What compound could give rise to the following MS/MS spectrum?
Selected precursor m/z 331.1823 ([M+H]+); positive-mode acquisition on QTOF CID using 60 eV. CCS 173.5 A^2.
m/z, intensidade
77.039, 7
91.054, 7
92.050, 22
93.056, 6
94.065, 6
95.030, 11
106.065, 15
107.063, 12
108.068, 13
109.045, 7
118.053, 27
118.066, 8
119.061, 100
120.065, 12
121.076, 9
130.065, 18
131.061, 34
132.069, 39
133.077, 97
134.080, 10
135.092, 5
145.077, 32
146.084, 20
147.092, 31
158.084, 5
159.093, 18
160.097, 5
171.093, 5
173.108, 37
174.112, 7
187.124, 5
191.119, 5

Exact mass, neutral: 330.1744. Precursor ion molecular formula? C19H24FN2O2+. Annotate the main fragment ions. 133.077 C8H9N2+, 132.069 C8H8N2+, 131.061 C8H7N2+, 119.061 C7H7N2+, 118.053 C7H6N2+. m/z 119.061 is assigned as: C7H7N2+. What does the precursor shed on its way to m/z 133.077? C11H15FO2. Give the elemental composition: C19H23FN2O2. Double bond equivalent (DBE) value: 9. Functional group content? alcohol; aniline nitrogen; benzene ring; piperidine; aryl fluoride. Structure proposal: c1ccc(NCCOc2cccc(F)c2)c(N2CCC(O)CC2)c1.
